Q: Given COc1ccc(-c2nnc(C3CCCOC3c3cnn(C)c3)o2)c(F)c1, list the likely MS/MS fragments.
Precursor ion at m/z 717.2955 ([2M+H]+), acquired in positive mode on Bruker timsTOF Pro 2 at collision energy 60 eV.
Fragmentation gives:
95.0612:12 | 120.0456:4 | 153.0351:13 | 165.1050:10 | 175.0878:4 | 190.0986:4 | 277.0988:32 = C14H14FN2O3+ | 359.1520:100 = C18H20FN4O3+
